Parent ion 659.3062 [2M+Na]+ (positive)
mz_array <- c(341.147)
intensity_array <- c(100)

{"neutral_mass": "318.1580", "formula": "C17H22N2O4", "instrument": "Bruker timsTOF Pro 2", "collision_energy": "20 eV", "ccs": "257.3"}
